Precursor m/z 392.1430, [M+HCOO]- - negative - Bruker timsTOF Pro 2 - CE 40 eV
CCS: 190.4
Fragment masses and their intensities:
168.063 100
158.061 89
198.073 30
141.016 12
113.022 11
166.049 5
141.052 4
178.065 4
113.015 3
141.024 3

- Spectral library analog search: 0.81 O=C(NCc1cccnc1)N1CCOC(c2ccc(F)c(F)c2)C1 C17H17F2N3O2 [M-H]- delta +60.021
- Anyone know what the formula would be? C18H19F2N3O2
- Exercise: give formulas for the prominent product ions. 168.063 C9H8F2N-; 166.049 C9H6F2N-; 158.061 C10H8NO-; 141.016 C7H3F2O-; 113.022 C6H3F2-
- Assigned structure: CC(NC(=O)N1CCOC(c2ccc(F)c(F)c2)C1)c1cccnc1
- Putative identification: 2-(3,4-difluorophenyl)-N-[1-(pyridin-3-yl)ethyl]morpholine-4-carboxamide
